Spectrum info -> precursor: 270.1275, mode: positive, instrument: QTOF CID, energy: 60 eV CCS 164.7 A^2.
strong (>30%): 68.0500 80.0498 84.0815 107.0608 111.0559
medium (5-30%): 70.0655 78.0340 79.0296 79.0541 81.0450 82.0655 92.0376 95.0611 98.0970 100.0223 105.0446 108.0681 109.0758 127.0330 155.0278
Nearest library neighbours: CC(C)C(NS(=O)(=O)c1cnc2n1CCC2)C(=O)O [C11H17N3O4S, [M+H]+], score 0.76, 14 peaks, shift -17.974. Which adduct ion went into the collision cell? [M+H]+. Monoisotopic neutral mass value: 269.1198. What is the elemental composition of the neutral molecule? C12H19N3O2S. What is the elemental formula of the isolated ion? C12H20N3O2S+. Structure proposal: CC(C)C1(NS(=O)(=O)c2cnc3n2CCC3)CC1.
